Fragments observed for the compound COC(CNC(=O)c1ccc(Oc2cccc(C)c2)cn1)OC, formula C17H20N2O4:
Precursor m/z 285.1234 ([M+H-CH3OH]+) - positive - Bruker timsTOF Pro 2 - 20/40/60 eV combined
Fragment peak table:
m/z	184.0765	212.0720	285.1243	129.0706	267.1136	128.0626	169.0535	156.0816	141.0584	202.0876	127.0551	140.0508	230.0819	115.0549	154.0662
I	1.000	0.909	0.601	0.467	0.386	0.272	0.222	0.141	0.130	0.122	0.117	0.116	0.086	0.073	0.072
annotation	C12H10NO+	C13H10NO2+	C16H17N2O3+	-	C16H15N2O2+	-	C11H7NO+	C11H10N+	C10H7N+	-	-	C10H6N+	-	-	C11H8N+
CCS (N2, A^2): 169.1
